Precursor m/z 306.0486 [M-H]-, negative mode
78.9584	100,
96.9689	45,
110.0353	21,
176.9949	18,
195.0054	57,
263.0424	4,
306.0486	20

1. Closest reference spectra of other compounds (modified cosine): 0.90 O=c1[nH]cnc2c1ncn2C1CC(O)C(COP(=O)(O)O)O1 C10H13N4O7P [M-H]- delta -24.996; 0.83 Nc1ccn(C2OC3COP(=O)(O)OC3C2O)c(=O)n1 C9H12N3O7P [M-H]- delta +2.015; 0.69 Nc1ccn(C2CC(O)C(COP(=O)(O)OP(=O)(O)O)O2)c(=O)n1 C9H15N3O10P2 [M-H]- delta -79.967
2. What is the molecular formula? C9H14N3O7P
3. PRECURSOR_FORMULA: C9H13N3O7P-
4. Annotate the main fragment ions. 110.0353 C4H4N3O-; 96.9689 H2O4P-; 78.9584 O3P-
5. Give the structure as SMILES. Nc1ccn(C2CC(O)C(COP(=O)(O)O)O2)c(=O)n1
6. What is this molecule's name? [(2R,3S,5R)-3-hydroxy-5-(2-hydroxy-4-iminopyrimidin-1-yl)oxolan-2-yl]methyl dihydrogen phosphate
7. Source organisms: Escherichia coli
8. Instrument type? Orbitrap ID-X
9. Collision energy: NCE 30
